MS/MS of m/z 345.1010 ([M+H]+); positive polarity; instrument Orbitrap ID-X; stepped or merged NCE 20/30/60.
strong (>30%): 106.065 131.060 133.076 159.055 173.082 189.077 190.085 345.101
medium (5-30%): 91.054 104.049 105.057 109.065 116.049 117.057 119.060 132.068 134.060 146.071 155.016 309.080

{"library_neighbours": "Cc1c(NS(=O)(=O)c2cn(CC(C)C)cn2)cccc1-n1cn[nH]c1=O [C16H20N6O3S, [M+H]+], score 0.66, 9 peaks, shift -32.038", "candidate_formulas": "C17H9FN8 (+0.9 ppm), C16H16N4O3S (-1.7 ppm), C15H24Cl2F2S (-1.9 ppm), C11H16F4N4O2S (+2.1 ppm), C9H19ClFN6O3P (+2.4 ppm); 43 CHNOPSFCl formulas within 5 ppm", "formula": "C16H16N4O3S", "smiles": "c1(C)c(NS(=O)(=O)c2ccc(C)cc2)cccc1-n1cn[nH]c1=O", "name": "4-methyl-N-[2-methyl-3-(5-oxo-4,5-dihydro-1H-1,2,4-triazol-4-yl)phenyl]benzene-1-sulfonamide"}
